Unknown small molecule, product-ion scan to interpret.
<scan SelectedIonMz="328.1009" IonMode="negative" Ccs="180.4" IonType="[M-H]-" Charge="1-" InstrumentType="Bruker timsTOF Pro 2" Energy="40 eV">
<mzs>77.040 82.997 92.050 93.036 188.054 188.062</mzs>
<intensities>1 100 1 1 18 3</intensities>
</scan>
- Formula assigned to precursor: C18H18NO3S-
- Formula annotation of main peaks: 188.054 C11H10NS-; 82.997 C4H3S-
- Fragment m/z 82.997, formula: C4H3S-
- What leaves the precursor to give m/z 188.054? C7H8O3
- Write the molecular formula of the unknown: C18H19NO3S
- What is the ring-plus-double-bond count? 10
- Deduced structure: O=C(O)C1CCC(C(=O)N(Cc2ccsc2)c2ccccc2)C1
- Exam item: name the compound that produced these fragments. rac-(1R,3S)-3-{phenyl[(thiophen-3-yl)methyl]carbamoyl}cyclopentane-1-carboxylic acid
